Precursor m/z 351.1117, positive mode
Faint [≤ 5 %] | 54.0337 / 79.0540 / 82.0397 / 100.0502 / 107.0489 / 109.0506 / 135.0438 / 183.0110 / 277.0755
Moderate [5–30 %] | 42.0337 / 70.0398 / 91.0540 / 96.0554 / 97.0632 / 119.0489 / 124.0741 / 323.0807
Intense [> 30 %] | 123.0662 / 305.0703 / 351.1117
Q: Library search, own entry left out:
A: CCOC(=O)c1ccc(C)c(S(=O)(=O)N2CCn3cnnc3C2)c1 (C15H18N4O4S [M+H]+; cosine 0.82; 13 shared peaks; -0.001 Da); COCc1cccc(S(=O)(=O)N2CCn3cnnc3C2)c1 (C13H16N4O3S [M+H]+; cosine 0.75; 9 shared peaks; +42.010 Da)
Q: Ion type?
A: [M+H]+
Q: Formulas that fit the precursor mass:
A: C11H22F3N2O3PS (+1.0 ppm), C15H18N4O4S (-1.3 ppm), C20H18ClF3 (-1.4 ppm); 54 CHNOPSFCl formulas within 5 ppm
Q: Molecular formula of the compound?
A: C15H18N4O4S
Q: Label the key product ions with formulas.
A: 305.0703 C13H13N4O3S+; 123.0662 C5H7N4+; 97.0632 C4H7N3+; 96.0554 C4H6N3+; 70.0398 C2H4N3+
Q: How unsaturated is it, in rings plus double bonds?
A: 9
Q: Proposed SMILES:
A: CCOC(=O)c1cc(S(=O)(=O)N2CCn3cnnc3C2)ccc1C
Q: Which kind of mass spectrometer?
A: Orbitrap ID-X, MSn scans merged into one pseudo-MS2
Q: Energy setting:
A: NCE 15/20/30/40/60 merged
